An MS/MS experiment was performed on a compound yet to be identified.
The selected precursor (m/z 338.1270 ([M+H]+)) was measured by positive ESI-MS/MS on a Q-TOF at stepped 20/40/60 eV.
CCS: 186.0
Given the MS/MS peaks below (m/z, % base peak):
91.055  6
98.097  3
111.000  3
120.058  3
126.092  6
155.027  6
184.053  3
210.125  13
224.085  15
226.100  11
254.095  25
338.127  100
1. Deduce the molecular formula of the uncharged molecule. C16H20ClN3O3
2. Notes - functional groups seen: tertiary amine, benzene ring, morpholine, aryl chloride
3. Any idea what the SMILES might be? Cc1noc(C2CN(CCOc3cccc(Cl)c3)CC(C)O2)n1
